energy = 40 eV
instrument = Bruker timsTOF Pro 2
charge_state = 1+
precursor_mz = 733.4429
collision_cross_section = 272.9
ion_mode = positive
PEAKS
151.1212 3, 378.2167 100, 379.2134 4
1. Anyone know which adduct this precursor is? [2M+Na]+
2. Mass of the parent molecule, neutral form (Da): 355.2260
3. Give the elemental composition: C21H29N3O2
4. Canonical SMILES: C(CO)(CNC(=O)NCc1cccc(N(C)C)c1)Cc1ccc(C)cc1
